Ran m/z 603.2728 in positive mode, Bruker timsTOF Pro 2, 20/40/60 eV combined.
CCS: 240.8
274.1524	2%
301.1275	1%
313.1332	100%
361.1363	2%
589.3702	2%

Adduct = [2M+Na]+
Neutral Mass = 290.1431
Formula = C16H19FN2O2
Rdbe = 8
